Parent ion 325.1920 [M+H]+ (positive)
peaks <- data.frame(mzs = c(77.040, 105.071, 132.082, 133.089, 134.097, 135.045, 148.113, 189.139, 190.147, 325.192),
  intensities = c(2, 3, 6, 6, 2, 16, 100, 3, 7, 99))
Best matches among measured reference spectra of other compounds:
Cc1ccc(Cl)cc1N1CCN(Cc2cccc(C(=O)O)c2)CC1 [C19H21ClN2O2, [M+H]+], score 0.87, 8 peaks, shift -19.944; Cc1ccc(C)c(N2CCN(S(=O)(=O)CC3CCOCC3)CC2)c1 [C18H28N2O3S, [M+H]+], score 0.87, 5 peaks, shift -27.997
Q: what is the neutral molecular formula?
C20H24N2O2
Fragment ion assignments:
190.147 C12H18N2+, 189.139 C12H17N2+, 148.113 C10H14N+, 135.045 C8H7O2+, 133.089 C9H11N+, 132.082 C9H10N+, 105.071 C8H9+
Deduced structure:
Cc1cccc(N2CCN(Cc3cccc(C(=O)O)c3)CC2)c1C
MS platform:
Bruker timsTOF Pro 2
Which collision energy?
20/40/60 eV combined
CCS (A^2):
187.0
